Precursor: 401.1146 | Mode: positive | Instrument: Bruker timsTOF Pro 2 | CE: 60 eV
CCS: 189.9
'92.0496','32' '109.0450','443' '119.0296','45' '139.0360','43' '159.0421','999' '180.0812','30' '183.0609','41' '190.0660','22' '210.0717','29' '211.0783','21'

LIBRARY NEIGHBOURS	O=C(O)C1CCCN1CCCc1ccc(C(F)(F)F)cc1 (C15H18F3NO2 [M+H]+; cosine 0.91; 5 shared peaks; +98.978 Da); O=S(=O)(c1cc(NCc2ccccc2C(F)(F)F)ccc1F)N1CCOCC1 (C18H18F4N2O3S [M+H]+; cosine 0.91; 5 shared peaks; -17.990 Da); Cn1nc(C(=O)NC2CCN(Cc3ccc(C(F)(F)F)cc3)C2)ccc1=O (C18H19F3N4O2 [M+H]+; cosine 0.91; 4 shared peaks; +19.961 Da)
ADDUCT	[M+H]+
FORMULA	C18H19F3N2O3S
PRECURSOR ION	C18H20F3N2O3S+
SMILES	O=S(=O)(c1cccc(NCc2ccccc2C(F)(F)F)c1)N1CCOCC1
NAME	3-(morpholine-4-sulfonyl)-N-{[2-(trifluoromethyl)phenyl]methyl}aniline
